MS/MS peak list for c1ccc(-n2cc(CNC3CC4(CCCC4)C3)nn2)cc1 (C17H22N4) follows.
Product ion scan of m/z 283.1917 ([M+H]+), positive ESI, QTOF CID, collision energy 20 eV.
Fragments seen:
81.0709 2
91.0546 2
94.0654 3
109.1015 4
120.0810 3
130.0656 7
162.1283 100
175.0984 63
283.1925 21
Ion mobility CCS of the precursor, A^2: 176.2
